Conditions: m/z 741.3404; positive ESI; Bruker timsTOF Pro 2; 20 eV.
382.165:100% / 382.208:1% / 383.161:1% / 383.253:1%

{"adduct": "[2M+Na]+", "formula": "C18H22FN5O2"}
